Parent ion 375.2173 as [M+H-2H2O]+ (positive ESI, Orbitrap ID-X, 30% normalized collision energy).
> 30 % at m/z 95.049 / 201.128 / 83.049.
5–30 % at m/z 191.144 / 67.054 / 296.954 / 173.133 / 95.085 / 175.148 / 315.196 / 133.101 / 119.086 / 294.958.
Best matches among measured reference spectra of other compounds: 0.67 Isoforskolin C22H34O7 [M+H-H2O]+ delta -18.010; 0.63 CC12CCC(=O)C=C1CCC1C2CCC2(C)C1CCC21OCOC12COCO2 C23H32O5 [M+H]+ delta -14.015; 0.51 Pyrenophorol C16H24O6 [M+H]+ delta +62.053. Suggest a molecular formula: C22H34O7. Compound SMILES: C=CC1(C)CC(=O)C2(O)C(C)(O1)C(OC(C)=O)C(O)C1C(C)(C)CCC(O)C12C. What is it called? forskolin.
